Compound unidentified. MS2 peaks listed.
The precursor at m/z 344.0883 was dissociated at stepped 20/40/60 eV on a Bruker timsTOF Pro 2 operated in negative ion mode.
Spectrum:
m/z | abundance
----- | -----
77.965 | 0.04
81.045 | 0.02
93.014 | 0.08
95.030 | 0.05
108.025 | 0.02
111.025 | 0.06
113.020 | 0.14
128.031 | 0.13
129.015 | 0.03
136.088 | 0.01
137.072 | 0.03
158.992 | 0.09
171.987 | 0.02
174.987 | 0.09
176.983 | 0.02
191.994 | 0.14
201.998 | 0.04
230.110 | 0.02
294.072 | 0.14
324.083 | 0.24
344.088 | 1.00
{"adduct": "[M-H]-", "neutral_losses": "FH (hydrogen fluoride) to 324.083", "formula": "C14H17F2N3O3S", "smiles": "O=S(=O)(NCC(CO)Cc1cnn(C)c1)c1cc(F)ccc1F"}
